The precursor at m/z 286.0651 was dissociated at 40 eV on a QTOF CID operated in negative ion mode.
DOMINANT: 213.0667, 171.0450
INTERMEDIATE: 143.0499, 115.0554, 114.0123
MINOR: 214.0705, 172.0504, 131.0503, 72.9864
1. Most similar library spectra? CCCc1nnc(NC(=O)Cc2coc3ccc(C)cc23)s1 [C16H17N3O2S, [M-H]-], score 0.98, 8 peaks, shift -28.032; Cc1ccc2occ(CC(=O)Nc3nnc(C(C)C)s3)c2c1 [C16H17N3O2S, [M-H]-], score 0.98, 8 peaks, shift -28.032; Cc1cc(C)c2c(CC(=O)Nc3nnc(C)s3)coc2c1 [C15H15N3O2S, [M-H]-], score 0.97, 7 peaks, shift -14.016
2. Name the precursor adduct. [M-H]-
3. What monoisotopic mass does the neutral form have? 287.0728
4. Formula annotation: C14H13N3O2S
5. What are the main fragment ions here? 171.0450 C11H7O2-, 143.0499 C10H7O-, 115.0554 C9H7-, 114.0123 C3H4N3S-
6. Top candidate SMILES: Cc1ccc2occ(CC(=O)Nc3nnc(C)s3)c2c1
